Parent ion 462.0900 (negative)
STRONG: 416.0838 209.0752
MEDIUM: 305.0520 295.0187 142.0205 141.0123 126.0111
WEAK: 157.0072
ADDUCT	[M+HCOO]-
NEUTRAL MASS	417.0914
FORMULA	C20H20ClN3O3S
FRAGMENTS	416.0838 C20H19ClN3O3S-, 209.0752 C10H13N2OS-, 141.0123 C5H5N2OS-, 126.0111 C6H5ClN-
RDBE	12
SMILES	CNC(=S)N(Cc1ccc(OC)cc1)C1CC(=O)N(c2ccc(Cl)cc2)C1=O
INSTRUMENT	Orbitrap ID-X, MSn scans merged into one pseudo-MS2
COLLISION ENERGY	merged NCE 15/20/40/60
